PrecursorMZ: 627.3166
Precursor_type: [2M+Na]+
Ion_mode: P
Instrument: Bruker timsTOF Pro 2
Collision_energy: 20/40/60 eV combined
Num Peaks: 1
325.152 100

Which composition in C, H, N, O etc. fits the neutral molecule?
C17H22N2O3
Fragment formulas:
325.152 C17H22N2NaO3+
Sum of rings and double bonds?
8
